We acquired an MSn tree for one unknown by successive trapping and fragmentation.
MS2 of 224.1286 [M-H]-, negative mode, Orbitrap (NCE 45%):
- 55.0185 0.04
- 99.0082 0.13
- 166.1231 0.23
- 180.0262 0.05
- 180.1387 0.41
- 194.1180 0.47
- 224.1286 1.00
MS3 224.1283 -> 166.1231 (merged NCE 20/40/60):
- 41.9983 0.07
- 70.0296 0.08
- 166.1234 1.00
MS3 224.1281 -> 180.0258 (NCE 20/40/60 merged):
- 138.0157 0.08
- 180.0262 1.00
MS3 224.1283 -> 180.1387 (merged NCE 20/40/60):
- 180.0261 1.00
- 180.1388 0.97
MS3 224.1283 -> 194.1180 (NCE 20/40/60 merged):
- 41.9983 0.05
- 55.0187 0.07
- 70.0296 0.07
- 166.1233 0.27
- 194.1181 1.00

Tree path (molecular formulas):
C12H18NO3- -(C2H2O2)-> C10H16NO-
C12H18NO3- -(CO2)-> C11H18NO-
C12H18NO3- -(CH2O)-> C11H16NO2-
Formula: C12H19NO3
Structure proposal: O=C(O)C1CC(=O)N(C2CCCCCC2)C1
